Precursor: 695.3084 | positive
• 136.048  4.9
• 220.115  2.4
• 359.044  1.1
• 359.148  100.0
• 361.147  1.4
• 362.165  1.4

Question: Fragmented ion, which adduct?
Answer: [2M+Na]+
Question: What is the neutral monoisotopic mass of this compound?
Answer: 336.1586
Question: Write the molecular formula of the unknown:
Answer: C19H20N4O2
Question: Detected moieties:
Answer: urea, benzene ring
Question: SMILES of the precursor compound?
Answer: Cc1nc(CNC(=O)NCCc2cccc(-c3ccccc3)c2)no1
Question: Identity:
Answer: 1-(2-{[1,1'-biphenyl]-3-yl}ethyl)-3-[(5-methyl-1,2,4-oxadiazol-3-yl)methyl]urea
Question: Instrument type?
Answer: Bruker timsTOF Pro 2
Question: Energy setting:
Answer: 60 eV
Question: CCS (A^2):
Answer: 249.2
